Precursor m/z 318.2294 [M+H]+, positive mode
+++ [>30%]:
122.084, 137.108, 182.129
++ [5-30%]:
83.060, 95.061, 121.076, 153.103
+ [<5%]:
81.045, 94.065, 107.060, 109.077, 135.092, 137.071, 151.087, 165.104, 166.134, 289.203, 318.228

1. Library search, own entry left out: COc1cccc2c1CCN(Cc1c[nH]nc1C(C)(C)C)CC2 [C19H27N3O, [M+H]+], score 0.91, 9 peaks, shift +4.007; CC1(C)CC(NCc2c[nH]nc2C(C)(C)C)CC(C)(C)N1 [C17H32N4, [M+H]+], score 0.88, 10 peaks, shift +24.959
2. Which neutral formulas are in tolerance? C17H27N5O (+1.8 ppm), C14H28FN5O2 (-1.8 ppm), C17H35NS2 (+3.3 ppm), C12H27F4N5 (+5.9 ppm), C16H31NO5 (+6.0 ppm); 8 CHNOPSFCl formulas within 10 ppm
3. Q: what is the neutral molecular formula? C17H27N5O
4. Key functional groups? secondary amine, pyrazole
5. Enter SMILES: Cn1nccc1C1OCCC1CNCc1c[nH]nc1C(C)(C)C
6. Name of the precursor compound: [(3-tert-butyl-1H-pyrazol-4-yl)methyl]({[(2R,3S)-2-(1-methyl-1H-pyrazol-5-yl)oxolan-3-yl]methyl})amine
7. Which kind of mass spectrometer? Bruker timsTOF Pro 2
8. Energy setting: 20/40/60 eV combined
9. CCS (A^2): 179.4
